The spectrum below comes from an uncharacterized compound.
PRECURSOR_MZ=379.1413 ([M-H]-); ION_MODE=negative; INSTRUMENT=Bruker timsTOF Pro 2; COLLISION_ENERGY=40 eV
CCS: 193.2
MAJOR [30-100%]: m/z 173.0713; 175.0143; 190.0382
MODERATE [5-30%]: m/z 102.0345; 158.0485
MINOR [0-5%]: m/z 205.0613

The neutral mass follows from [M-H]- as 379.1413 + 1.0073 = 380.1486 Da.
We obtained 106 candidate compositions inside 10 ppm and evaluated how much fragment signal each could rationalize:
C20H20N4O4 +0.3 ppm, 100%
C13H20N10O2S -1.5 ppm, 100%
C12H24N6O6S +2.0 ppm, 100%
Rather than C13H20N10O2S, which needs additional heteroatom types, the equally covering C20H20N4O4 is selected (+0.3 ppm, RDBE 13).
The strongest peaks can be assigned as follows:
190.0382 C9H6N2O3-, loss of C11H13N2O
173.0713 C10H9N2O-, loss of C10H10N2O3
158.0485 C9H6N2O-, loss of C11H13N2O3
102.0345 C7H4N-, loss of C13H15N3O4
Likely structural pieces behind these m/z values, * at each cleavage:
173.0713 *Cc1nn(C)c(=O)c2ccccc12
158.0485 *c1nn(C)c(=O)c2ccccc12
ID: COc1ccc(NC(C)=O)cc1NC(=O)Cc1nn(C)c(=O)c2ccccc12  FORMULA: C20H20N4O4
